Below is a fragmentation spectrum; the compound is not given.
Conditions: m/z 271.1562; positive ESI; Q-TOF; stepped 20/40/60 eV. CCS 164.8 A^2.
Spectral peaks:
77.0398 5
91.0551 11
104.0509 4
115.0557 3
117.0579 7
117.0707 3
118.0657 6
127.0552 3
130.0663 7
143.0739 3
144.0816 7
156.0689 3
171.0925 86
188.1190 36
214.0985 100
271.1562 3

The [M+H]+ assignment implies a neutral mass of 271.1562 - 1.0073 = 270.1489 Da.
Elemental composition C15H18N4O (+3.2 ppm, RDBE 9), picked from 16 formulas within 10 ppm.
What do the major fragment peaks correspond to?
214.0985 C12H12N3O+, loss of C3H7N
188.1190 C11H14N3+, loss of C4H5NO
171.0925 C11H11N2+, loss of C4H8N2O
77.0398 C6H5+, loss of C9H14N4O; phenyl
Structure: O=C(NCCc1ccn(-c2ccccc2)n1)NC1CC1 (C15H18N4O).
